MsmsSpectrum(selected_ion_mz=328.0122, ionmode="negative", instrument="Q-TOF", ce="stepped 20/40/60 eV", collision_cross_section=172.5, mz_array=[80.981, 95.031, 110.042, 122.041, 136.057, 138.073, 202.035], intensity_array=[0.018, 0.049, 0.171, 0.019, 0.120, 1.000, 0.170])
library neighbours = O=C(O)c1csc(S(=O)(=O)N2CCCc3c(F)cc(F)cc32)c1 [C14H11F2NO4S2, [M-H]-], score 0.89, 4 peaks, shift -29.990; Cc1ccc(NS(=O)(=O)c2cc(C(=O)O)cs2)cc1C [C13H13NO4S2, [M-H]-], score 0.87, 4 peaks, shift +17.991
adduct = [M-H]-
formula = C13H12FNO4S2
precursor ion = C13H11FNO4S2-
smiles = CCN(c1cccc(F)c1)S(=O)(=O)c1cc(C(=O)O)cs1
